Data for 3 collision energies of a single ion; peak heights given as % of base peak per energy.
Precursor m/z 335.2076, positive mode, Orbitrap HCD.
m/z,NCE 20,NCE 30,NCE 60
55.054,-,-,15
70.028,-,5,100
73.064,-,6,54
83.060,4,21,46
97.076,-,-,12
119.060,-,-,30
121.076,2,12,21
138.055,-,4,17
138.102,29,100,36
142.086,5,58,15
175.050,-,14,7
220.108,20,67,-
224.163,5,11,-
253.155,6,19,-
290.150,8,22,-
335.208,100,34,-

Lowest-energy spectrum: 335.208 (C17H27N4O3+) on top. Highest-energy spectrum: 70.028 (C3H4NO+) on top.
The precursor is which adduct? [M+H]+. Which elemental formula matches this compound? C17H26N4O3. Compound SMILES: O1CCN(C(=O)C2CC(=O)N(CC)C2c2nccn2C)CC1(C)C.
